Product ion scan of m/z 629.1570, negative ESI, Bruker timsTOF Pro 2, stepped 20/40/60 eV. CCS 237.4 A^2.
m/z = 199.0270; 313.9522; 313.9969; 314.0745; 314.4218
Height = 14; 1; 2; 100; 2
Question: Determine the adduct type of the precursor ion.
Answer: [2M-H]-
Question: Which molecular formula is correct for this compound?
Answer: C11H17N5O2S2
